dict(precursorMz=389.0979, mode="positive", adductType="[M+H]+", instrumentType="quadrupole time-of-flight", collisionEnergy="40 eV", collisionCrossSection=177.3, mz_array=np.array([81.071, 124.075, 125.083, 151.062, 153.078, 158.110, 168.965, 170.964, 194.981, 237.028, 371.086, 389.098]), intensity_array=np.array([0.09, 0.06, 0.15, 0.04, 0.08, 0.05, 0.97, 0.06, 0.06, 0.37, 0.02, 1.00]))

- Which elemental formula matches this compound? C18H21BrN4O
- Structure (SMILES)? C1(C(=O)N2CCn3ncnc3C2)(c2cccc(Br)c2)CCCCC1
